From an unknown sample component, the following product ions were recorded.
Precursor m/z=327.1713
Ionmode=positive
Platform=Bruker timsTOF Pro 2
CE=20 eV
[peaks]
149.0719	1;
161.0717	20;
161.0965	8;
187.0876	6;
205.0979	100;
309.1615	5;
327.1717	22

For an [M+H]+ ion, the uncharged species has mass 327.1713 - 1.0073 = 326.1640 Da.
Candidate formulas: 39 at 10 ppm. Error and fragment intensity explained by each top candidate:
C16H23FN2O4 -0.5 ppm, 96%
C19H22N2O3 +3.0 ppm, 100%
C13H23N6O2P +6.2 ppm, 97%
C12H19FN8O2 +7.7 ppm, 97%
Chosen: C19H22N2O3. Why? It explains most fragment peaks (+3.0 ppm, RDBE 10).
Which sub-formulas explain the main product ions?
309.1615 C19H21N2O2+, loss of water (H2O)
205.0979 C11H13N2O2+, loss of C8H10O
187.0876 C11H11N2O+, loss of C8H12O2
161.0965 C11H13O+, loss of C8H10N2O2
161.0717 C9H9N2O+, loss of C10H14O2
Solution: 1-[3-(2,4-dimethylphenoxy)-2-hydroxypropyl]-3-methyl-2,3-dihydro-1H-1,3-benzodiazol-2-one (C19H22N2O3), SMILES c1c(C)ccc(OCC(O)Cn2c(=O)n(C)c3ccccc32)c1C.
